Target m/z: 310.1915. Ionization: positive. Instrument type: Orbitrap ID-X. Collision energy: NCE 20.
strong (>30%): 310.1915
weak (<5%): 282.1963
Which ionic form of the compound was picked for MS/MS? [M+H]+. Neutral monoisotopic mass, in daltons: 309.1841. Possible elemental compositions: C19H23N3O (+0.4 ppm), C11H25ClFN7 (-0.6 ppm), C9H21F2N9O (+1.7 ppm), C11H27N5O3S (+2.5 ppm); 7 CHNOPSFCl formulas within 5 ppm. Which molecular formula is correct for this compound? C19H23N3O. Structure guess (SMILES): O=c1c(N2CCC(Cc3ccccc3)CC2)nccn1C1CC1. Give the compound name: 3-(4-benzylpiperidin-1-yl)-1-cyclopropyl-1,2-dihydropyrazin-2-one.
